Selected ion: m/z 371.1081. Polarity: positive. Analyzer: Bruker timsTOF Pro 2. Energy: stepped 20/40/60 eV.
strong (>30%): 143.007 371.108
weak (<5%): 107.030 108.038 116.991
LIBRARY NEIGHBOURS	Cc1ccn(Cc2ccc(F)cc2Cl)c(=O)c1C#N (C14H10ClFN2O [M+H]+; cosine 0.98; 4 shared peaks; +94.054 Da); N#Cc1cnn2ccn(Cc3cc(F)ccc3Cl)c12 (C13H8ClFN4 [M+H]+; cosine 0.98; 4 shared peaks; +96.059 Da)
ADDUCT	[M+H]+
CANDIDATE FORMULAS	C19H16ClFN4O (+3.1 ppm), C16H14N6O5 (-4.7 ppm), C12H12F6N6O (+8.5 ppm), C11H15ClF4N8 (-9.8 ppm); 137 CHNOPSFCl formulas within 10 ppm
FORMULA	C19H16ClFN4O
RDBE	13
SMILES	CCCc1nc2c3ccccc3n(Cc3ccc(F)cc3Cl)c(=O)n2n1
